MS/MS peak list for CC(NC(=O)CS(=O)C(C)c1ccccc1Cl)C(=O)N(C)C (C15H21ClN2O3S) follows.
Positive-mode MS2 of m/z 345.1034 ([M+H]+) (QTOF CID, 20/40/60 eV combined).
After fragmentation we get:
77.0388/23 102.0458/2 103.0547/81 134.0273/16 139.0314/100 162.0218/8 207.0804/18
